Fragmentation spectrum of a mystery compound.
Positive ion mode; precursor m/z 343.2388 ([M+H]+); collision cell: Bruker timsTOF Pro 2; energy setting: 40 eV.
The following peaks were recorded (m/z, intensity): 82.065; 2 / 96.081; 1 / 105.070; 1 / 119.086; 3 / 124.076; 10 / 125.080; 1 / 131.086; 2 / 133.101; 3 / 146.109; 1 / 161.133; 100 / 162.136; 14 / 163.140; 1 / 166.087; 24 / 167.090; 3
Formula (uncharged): C21H30N2O2. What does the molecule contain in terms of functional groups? amide; benzene ring. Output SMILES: Cc1noc(C)c1C(C)CC(=O)NCc1c(C)c(C)c(C)c(C)c1C. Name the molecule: 3-(3,5-dimethyl-1,2-oxazol-4-yl)-N-[(2,3,4,5,6-pentamethylphenyl)methyl]butanamide.
